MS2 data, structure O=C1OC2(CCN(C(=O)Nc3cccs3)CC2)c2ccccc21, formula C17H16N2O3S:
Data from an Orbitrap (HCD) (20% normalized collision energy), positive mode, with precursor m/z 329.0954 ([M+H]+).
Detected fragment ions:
strong (>30%): 329.0937 230.0813 204.1019 169.0645 100.0211
medium (5-30%): 311.0852 266.1026 212.0706 187.0752 186.0911 155.0269 143.0269 126.0005 97.0103
weak (<5%): 202.0495 188.0701 175.0752
